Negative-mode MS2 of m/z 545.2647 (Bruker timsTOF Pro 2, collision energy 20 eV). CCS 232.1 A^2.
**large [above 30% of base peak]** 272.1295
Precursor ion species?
[2M-H]-
Write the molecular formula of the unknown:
C16H19NO3
Suggested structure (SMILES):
O=C(O)C1CCN(C(=O)C2CCCc3ccccc32)C1
